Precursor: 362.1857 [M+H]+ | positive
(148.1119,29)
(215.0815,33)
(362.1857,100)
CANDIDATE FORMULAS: C12H29F2N5OS2 (+0.7 ppm), C22H23N3O2 (-1.7 ppm), C12H29FN3O6P (+1.7 ppm), C13H25FN7O2P (-2.0 ppm), C11H28FN5O5S (-3.0 ppm); 27 CHNOPSFCl formulas within 5 ppm
FORMULA: C22H23N3O2
FRAGMENTS: 215.0815 C12H11N2O2+, 148.1119 C10H14N+
SMILES: CC1CN(C(=O)CCCc2nc3ccccc3c(=O)[nH]2)Cc2ccccc21
INSTRUMENT: Orbitrap ID-X
COLLISION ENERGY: NCE 15%
